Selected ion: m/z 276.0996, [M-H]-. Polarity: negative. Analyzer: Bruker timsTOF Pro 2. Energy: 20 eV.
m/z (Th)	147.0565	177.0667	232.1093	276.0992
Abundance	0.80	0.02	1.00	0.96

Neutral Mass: 277.1063
Formula: C13H15N3O4
Precursor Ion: C13H14N3O4-
Groups: carboxylic acid, amide, benzene ring, imidazole
Smiles: CCC(NC(=O)c1ccc2[nH]c(=O)n(C)c2c1)C(=O)O
Name: (2S)-2-[(3-methyl-2-oxo-2,3-dihydro-1H-1,3-benzodiazol-5-yl)formamido]butanoic acid
